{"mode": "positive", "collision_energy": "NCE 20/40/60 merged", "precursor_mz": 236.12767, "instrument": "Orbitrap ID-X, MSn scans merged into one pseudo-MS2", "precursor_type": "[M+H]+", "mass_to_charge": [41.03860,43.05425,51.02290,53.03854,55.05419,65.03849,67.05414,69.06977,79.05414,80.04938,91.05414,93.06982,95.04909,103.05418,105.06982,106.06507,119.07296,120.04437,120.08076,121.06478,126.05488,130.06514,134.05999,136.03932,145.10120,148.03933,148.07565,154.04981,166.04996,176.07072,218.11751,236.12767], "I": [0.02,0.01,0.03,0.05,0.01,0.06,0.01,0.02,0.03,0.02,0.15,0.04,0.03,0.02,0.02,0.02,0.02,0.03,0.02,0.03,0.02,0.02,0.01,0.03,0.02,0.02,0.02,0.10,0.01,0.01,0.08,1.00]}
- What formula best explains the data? C13H17NO3
- In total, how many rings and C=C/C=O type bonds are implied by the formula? 6
- Substructures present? carboxylic acid, pyridine
- Any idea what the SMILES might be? CC(C)C1CCc2[nH]c(=O)c(C(=O)O)cc2C1
